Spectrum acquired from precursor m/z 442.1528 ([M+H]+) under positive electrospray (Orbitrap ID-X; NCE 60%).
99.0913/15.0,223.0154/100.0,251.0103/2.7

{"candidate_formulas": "C23H24ClN3O4 (0.0 ppm), C13H30ClFN3O8P (+2.8 ppm), C15H21FN9O4P (+3.9 ppm); 107 CHNOPSFCl formulas within 5 ppm", "formula": "C23H24ClN3O4", "smiles": "Cc1c(CC(=O)N2CCN(CCc3ccccn3)CC2)c(=O)oc2cc(O)c(Cl)cc12"}
